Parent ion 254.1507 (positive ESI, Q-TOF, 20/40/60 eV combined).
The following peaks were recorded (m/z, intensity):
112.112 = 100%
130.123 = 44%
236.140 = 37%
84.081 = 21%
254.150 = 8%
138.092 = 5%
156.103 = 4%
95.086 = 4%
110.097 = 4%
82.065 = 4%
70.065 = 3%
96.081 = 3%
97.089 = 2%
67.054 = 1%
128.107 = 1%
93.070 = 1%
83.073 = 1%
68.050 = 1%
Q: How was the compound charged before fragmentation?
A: [M+H]+
Q: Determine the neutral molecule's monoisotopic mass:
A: 253.1426
Q: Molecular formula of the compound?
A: C12H19N3O3
Q: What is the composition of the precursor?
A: C12H20N3O3+
Q: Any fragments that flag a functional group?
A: 84.081 = tetrahydropyridinium (piperidine type)
Q: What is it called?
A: 2-(1-hydroxyethyl)-N-(3-methyl-1,2-oxazol-4-yl)piperidine-1-carboxamide
Q: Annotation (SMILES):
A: Cc1nocc1NC(=O)N1CCCCC1C(C)O
